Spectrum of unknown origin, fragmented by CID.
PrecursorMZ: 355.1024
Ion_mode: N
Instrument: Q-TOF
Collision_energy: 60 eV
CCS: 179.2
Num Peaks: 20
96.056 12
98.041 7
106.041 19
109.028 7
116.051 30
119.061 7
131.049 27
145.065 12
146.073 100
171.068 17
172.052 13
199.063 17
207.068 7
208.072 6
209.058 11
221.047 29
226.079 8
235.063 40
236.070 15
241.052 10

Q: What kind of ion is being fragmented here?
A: [M-H]-
Q: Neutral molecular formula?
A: C15H15F3N4O3
Q: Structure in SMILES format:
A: C(F)(F)(F)C1(C(=O)O)CCN(C(=O)c2cnc3cc(C)nn3c2C)C1
Q: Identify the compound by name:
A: 1-{2,7-dimethylpyrazolo[1,5-a]pyrimidine-6-carbonyl}-3-(trifluoromethyl)pyrrolidine-3-carboxylic acid
